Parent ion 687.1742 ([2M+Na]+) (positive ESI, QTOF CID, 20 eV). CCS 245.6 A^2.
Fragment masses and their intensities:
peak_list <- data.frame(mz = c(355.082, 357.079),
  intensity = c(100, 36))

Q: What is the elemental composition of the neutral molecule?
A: C17H17ClN2O3
Q: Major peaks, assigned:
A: 355.082 C17H17ClN2NaO3+
